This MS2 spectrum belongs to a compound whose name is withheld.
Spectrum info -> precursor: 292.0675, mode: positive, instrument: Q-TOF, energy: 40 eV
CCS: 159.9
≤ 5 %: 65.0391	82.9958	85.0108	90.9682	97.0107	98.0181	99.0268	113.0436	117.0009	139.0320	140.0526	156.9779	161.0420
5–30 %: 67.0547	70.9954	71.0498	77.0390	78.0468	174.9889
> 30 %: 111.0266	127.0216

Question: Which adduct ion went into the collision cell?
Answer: [M+H]+
Question: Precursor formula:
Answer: C11H18NO4S2+
Question: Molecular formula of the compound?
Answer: C11H17NO4S2
Question: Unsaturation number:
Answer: 4
Question: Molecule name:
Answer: 1-[(2,5-dimethylthiophen-3-yl)sulfonyl]-3-(methoxymethyl)azetidin-3-ol
Question: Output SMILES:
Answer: COCC1(O)CN(S(=O)(=O)c2cc(C)sc2C)C1
